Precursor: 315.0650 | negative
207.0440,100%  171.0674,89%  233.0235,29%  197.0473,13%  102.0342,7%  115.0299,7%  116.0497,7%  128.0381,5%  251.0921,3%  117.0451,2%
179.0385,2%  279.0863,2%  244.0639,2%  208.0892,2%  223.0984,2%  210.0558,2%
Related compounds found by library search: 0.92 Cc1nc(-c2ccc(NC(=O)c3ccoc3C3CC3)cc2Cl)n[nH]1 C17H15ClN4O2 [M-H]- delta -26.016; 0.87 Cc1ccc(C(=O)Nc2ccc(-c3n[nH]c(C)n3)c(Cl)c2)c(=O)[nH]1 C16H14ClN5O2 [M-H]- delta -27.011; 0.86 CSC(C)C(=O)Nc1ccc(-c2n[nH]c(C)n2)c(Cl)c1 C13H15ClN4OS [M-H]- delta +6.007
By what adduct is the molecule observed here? [M-H]-
Give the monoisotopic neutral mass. 316.0727
Formula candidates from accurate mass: C15H13ClN4O2 (-1.4 ppm), C11H22FO3PS2 (-2.9 ppm), C13H18ClN2O3P (-6.6 ppm); 72 CHNOPSFCl formulas within 10 ppm
Give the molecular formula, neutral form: C15H13ClN4O2
Q: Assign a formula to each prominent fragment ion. 233.0235 C10H6ClN4O-, 207.0440 C9H8ClN4-, 171.0674 C9H7N4-
Which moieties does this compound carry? amide, benzene ring, furan, aryl chloride
Structural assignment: Cc1nc(-c2ccc(NC(=O)c3ccoc3C)cc2Cl)n[nH]1
Which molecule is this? N-[3-chloro-4-(5-methyl-1H-1,2,4-triazol-3-yl)phenyl]-2-methylfuran-3-carboxamide
Instrument: Bruker timsTOF Pro 2
CE: 40 eV
CCS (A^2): 184.6
